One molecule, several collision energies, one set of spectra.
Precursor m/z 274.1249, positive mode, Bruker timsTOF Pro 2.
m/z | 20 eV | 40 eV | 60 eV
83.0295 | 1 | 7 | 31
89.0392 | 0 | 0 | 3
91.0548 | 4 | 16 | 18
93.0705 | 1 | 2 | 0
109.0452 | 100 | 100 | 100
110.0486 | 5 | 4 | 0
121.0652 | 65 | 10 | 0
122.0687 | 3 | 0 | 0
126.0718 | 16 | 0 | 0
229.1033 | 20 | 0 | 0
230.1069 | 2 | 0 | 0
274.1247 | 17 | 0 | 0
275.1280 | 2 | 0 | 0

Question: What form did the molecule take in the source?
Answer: [M+H]+
Question: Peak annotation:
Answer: 126.0718 C7H9FN+; 121.0652 C8H9O+; 109.0452 C7H6F+
Question: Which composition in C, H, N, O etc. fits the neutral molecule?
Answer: C16H16FNO2
Question: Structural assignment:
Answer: c1cccc(OC)c1CC(=O)NCc1ccc(F)cc1
